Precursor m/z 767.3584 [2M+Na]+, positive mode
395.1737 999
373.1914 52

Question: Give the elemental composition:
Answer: C24H24N2O2
Question: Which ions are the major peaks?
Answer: 395.1737 C24H24N2NaO2+
Question: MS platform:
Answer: Bruker timsTOF Pro 2
Question: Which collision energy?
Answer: stepped 20/40/60 eV
Question: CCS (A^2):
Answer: 268.4
